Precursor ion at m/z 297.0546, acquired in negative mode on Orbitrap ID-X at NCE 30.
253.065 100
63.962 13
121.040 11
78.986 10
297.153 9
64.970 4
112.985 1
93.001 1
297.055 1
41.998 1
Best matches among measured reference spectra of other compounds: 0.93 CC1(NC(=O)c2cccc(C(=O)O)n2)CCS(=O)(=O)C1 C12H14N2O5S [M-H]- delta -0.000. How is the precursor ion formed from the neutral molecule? [M-H]-. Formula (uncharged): C12H14N2O5S. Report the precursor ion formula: C12H13N2O5S-. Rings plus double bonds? 7. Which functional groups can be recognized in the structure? carboxylic acid; amide; sulfone; pyridine. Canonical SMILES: O=C(NC1CCCS(=O)(=O)C1)c1ccc(C(=O)O)nc1.
